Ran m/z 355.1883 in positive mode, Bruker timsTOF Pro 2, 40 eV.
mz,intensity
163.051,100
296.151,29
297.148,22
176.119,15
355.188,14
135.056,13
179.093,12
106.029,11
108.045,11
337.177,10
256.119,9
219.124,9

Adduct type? [M+H]+. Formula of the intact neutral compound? C18H22N6O2. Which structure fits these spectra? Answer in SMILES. CNC(=O)c1ccc(C(=O)N2CCCC(c3nncn3C3CC3)C2)cn1.
